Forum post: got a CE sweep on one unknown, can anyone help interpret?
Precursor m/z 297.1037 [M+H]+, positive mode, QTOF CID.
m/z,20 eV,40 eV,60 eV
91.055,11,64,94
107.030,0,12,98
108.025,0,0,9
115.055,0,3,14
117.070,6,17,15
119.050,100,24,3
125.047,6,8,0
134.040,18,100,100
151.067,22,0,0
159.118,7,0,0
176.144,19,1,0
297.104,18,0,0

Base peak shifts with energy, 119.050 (C8H7O+) first, then 134.040 (C8H5FN+) at the top of the ramp.
Q: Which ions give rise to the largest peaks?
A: 151.067 C8H8FN2+; 134.040 C8H5FN+; 119.050 C8H7O+; 107.030 C7H4F+; 91.055 C7H7+
Q: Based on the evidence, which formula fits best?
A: C17H13FN2O2
Q: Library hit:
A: N-[(4-cyano-2-fluorophenyl)methyl]-2,3-dihydro-1-benzofuran-3-carboxamide
Q: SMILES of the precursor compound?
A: N#Cc1ccc(CNC(=O)C2COc3ccccc32)c(F)c1
